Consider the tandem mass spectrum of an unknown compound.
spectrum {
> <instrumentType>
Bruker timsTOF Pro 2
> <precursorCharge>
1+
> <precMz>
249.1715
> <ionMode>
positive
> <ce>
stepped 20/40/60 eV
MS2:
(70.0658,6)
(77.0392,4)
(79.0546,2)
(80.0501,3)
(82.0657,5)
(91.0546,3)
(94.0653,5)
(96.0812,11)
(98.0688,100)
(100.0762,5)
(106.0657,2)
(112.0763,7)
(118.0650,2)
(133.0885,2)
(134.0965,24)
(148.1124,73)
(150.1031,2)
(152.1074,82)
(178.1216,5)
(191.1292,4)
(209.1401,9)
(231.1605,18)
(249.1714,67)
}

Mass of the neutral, [M+H]+ basis: 249.1715 - 1.0073 = 248.1642 Da
Only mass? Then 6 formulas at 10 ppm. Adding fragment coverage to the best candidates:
C13H20N4O +2.1 ppm, 73%
C10H21FN4O2 -2.5 ppm, 10%
C11H25N2O2P -4.6 ppm, 10%
C12H25ClN2O -5.3 ppm, 3%
C12H24O5 +7.5 ppm, 5%
C13H20N4O was retained as the molecular formula: +2.1 ppm, RDBE 6, best fragment agreement.
Identify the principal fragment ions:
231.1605 C13H19N4+, loss of water (H2O)
209.1401 C10H17N4O+, loss of C3H4
152.1074 C9H14NO+, loss of C4H7N3
148.1124 C10H14N+, loss of C3H7N3O
134.0965 C9H12N+, loss of C4H9N3O
112.0763 C6H10NO+, loss of C7H11N3
100.0762 C5H10NO+, loss of C8H11N3
96.0812 C6H10N+, loss of C7H11N3O
70.0658 C4H8N+, loss of C9H13N3O
Q: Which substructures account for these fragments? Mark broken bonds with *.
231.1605 *C1(Cc2nncn2C)CCCN(CC#CC)C1
209.1401 *CN1CCCC(O)(Cc2nncn2C)C1
152.1074 *C1(O)CCCN(CC#CC)C1
148.1124 *CC1(*)CCCN(CC#CC)C1
Correct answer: CC#CCN1CCCC(O)(Cc2nncn2C)C1 with formula C13H20N4O
